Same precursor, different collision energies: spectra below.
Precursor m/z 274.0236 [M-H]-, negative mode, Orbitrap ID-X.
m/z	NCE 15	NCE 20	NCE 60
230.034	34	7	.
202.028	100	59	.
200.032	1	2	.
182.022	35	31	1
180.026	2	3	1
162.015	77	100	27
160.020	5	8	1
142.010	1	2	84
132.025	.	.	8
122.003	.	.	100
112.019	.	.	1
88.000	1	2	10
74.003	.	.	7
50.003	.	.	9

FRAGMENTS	230.034 C9H4F4N3-
FORMULA	C10H5F4N3O2
SMILES	O=C(O)c1nnn(-c2cccc(F)c2)c1C(F)(F)F
NAME	1-(3-fluorophenyl)-5-(trifluoromethyl)-1H-1,2,3-triazole-4-carboxylic acid
